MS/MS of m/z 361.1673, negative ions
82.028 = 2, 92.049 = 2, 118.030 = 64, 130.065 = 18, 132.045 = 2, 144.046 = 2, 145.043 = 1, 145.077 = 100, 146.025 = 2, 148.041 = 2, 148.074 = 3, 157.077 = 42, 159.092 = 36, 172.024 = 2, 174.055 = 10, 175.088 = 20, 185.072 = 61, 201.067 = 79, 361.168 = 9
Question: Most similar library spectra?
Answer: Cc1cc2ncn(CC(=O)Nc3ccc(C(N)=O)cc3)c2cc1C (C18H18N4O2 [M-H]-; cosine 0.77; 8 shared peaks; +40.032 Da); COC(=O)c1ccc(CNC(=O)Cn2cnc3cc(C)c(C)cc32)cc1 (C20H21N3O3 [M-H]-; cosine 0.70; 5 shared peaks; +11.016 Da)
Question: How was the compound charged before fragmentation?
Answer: [M-H]-
Question: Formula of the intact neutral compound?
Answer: C21H22N4O2
Question: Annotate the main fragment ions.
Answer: 201.067 C11H9N2O2-; 185.072 C11H9N2O-; 175.088 C10H11N2O-; 159.092 C10H11N2-; 157.077 C10H9N2-; 145.077 C9H9N2-; 130.065 C9H8N-; 118.030 C7H4NO-
Question: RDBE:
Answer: 13
Question: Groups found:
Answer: amide; benzene ring; imidazole
Question: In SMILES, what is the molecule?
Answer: Cc1cc2ncn(CC(=O)Nc3cccc(C(=O)NC4CC4)c3)c2cc1C
Question: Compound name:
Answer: N-cyclopropyl-3-[2-(5,6-dimethyl-1H-1,3-benzodiazol-1-yl)acetamido]benzamide
Question: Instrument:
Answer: Bruker timsTOF Pro 2
Question: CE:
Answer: 40 eV
Question: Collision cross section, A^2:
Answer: 199.9
